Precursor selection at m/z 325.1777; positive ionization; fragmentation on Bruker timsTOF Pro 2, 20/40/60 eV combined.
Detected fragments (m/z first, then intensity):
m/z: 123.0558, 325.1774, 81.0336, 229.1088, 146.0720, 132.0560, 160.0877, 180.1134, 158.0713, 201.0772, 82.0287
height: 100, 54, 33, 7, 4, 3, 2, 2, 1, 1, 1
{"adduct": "[M+H]+", "formula": "C17H20N6O", "smiles": "Cc1cc(C(=O)N2CCCN(c3ncccc3C#N)CC2)n(C)n1"}
